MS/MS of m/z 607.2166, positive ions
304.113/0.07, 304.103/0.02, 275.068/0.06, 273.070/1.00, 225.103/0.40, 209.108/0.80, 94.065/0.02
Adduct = [2M+H]+
Formula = C15H17N3O2S
Precursor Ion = C30H35N6O4S2+
Smiles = CNS(=O)(=O)c1ccc2c(c1)CCN2Cc1cccnc1
Instrument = Bruker timsTOF Pro 2
Collision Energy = 40 eV
Ccs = 234.7
